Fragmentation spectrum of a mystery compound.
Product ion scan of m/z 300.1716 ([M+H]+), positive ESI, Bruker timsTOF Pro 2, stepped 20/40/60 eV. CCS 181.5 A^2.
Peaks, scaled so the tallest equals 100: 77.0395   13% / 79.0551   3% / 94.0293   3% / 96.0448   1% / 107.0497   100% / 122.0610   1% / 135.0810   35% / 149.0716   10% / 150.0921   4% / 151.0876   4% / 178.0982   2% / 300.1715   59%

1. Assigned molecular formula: C17H21N3O2
2. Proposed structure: CCOc1ccc(CNC(=O)c2cnc(CC)nc2C)cc1
